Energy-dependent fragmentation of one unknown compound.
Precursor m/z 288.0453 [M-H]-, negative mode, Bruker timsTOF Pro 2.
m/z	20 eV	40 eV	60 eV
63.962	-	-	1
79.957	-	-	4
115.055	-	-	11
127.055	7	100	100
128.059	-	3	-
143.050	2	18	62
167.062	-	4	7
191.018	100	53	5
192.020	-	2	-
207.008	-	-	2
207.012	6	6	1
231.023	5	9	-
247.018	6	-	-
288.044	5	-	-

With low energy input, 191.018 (C10H7O2S-) is the prominent product ion; with high energy input, 127.055 (C10H7-) is.
FRAGMENTS: 191.018 C10H7O2S-; 127.055 C10H7-
FORMULA: C13H11N3O3S
SMILES: c1(C)nonc1NS(=O)(=O)c1ccc2ccccc2c1
